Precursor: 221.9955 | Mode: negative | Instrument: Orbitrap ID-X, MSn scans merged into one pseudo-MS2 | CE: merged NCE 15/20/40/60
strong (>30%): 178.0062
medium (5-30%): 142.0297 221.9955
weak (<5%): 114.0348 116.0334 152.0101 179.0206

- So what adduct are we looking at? [M-H]-
- Possible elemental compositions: C8H2FN3O4 (-0.7 ppm), C9H6NO4P (-3.0 ppm), C10H6ClNO3 (-3.8 ppm); 6 CHNOPSFCl formulas within 5 ppm
- What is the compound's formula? C10H6ClNO3
- Assign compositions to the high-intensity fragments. 178.0062 C9H5ClNO-; 142.0297 C9H4NO-; 114.0348 C8H4N-
- How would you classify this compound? Quinolines and derivatives / Quinoline carboxylic acids
- SMILES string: O=C(O)c1cc(=O)c2ccc(Cl)cc2[nH]1
- Best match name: 7-Chlorokynurenic acid
